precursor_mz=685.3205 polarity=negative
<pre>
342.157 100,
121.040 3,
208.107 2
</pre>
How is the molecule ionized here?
[2M-H]-
Give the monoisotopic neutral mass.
343.1644
Write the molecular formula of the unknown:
C17H21N5O3
Assign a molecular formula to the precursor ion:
C34H41N10O6-
What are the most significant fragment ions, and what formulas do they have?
342.157 C17H20N5O3-; 121.040 C6H5N2O-
Functional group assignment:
amide, pyrazole, pyrimidine
Predicted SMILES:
CC1Cc2c(nn(C)c2C(=O)N2CC(c3nccc(O)n3)C2)C(C)O1
MS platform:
Bruker timsTOF Pro 2
Energy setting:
40 eV
Collision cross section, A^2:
254.4
